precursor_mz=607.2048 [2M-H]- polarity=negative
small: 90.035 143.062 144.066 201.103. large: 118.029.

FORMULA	C15H16N2O5
PRECURSOR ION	C30H31N4O10-
FRAGMENTS	118.029 C7H4NO-
NAME	2-{4-[2-(4-cyanophenoxy)acetyl]morpholin-3-yl}acetic acid
SMILES	N#Cc1ccc(OCC(=O)N2CCOCC2CC(=O)O)cc1
INSTRUMENT	Bruker timsTOF Pro 2
COLLISION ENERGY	60 eV
CCS	252.6
